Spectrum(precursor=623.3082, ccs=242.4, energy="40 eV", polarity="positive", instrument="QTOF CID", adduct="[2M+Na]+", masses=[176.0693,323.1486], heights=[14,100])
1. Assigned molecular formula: C16H20N4O2
2. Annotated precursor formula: C32H40N8NaO4+
3. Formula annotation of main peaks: 323.1486 C16H20N4NaO2+; 176.0693 C8H11NNaO2+
4. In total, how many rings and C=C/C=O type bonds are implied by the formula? 9
5. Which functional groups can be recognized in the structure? amide; lactam; benzene ring; pyrazole
6. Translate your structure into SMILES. CCC(C(=O)Nc1ccc2c(C)n[nH]c2c1)N1CCCC1=O
